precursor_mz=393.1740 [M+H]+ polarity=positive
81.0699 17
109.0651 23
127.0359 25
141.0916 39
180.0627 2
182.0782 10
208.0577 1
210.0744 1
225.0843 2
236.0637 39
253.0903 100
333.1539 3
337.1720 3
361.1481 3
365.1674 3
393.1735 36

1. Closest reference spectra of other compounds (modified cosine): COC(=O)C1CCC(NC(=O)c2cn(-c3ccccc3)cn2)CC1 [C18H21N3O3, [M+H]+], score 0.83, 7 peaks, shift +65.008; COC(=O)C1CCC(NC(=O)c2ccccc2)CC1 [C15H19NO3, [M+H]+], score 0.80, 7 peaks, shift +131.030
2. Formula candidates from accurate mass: C19H22F2N4O3 (+1.9 ppm), C19H30F2O2S2 (+3.0 ppm), C14H22F6N4O2 (+5.2 ppm), C14H20F4N8O (-7.4 ppm); 115 CHNOPSFCl formulas within 10 ppm
3. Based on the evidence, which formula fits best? C19H22F2N4O3
4. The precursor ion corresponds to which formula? C19H23F2N4O3+
5. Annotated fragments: 253.0903 C11H11F2N4O+, 236.0637 C11H8F2N3O+, 141.0916 C8H13O2+, 127.0359 C7H5F2+, 109.0651 C7H9O+
6. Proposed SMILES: Fc1cc(F)ccc1Cn1nnc(C(=O)NC2CCC(C(=O)OC)CC2)c1C
7. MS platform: Bruker timsTOF Pro 2
8. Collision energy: 20 eV
9. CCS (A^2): 200.8
